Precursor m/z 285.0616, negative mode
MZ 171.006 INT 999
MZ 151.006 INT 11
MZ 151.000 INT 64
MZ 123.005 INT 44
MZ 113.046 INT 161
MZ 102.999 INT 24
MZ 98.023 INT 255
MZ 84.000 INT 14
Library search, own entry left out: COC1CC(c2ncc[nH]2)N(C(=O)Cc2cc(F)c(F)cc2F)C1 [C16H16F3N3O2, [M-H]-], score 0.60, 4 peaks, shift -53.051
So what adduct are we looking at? [M-H]-
What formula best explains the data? C11H9F3N4O2
Suggested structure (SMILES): Fc1cc(F)c(F)cc1CC(=O)Nc1n[nH]c(OC)n1
Instrument: Bruker timsTOF Pro 2
CE: 20/40/60 eV combined
Collision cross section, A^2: 156.5
